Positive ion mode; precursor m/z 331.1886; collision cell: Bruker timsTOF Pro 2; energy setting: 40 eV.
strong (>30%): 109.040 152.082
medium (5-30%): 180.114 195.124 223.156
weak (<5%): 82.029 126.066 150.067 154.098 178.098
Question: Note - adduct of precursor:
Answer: [M+H]+
Question: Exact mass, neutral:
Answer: 330.1804
Question: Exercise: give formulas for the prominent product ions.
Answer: 223.156 C11H19N4O+; 195.124 C9H15N4O+; 180.114 C9H14N3O+; 152.082 C7H10N3O+; 109.040 C5H5N2O+
Question: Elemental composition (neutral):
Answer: C16H22N6O2
Question: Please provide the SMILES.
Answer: CCOc1cc(C)nc(N2CCN(C(=O)c3cn[nH]c3C)CC2)n1
